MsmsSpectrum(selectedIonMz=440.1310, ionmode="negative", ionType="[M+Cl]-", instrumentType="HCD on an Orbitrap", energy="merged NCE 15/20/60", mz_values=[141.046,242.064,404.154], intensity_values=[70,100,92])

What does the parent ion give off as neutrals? ClH (hydrogen chloride) to 404.154. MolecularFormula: C22H23N5OS. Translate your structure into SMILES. CCn1c(SCC(=O)NCCc2ccccc2)nnc1-c1c[nH]c2ccccc12.
